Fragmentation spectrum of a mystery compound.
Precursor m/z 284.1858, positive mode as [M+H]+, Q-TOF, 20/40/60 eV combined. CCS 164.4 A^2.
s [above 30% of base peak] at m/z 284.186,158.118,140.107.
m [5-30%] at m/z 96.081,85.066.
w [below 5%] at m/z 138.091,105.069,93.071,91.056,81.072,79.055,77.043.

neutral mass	283.1784
precursor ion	C15H26NO4+
fragments	158.118 C8H16NO2+, 140.107 C8H14NO+, 96.081 C6H10N+
formula	C15H25NO4
rdbe	4
groups	carboxylic acid; amide; piperidine
smiles	O=C(O)CCC1CCCN(C(=O)CC2CCCCO2)C1
